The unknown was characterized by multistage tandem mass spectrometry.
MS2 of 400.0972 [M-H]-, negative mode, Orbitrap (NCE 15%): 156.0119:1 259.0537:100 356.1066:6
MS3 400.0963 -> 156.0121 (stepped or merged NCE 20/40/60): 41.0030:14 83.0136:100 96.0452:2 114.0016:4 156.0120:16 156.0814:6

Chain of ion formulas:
C19H18N3O5S- -(C13H12N2O3)-> C6H6NO2S-
Formula: C19H19N3O5S
Class: Amino acids, peptides, and analogues
Smiles: Cc1onc(-c2ccccc2)c1C(=O)NC1C(=O)N2C1SC(C)(C)C2C(=O)O
Name: oxacillin
